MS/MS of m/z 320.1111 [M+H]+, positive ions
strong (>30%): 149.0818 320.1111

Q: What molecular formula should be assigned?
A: C15H12F3N5
Q: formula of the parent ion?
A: C15H13F3N5+
Q: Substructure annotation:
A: aniline nitrogen, benzene ring, pyrimidine, trifluoromethyl
Q: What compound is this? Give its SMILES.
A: FC(F)(F)c1cccc(Nc2c3c(nc4ncnn24)CCC3)c1
Q: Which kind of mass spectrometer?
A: Orbitrap ID-X
Q: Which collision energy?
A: 60% (normalized)
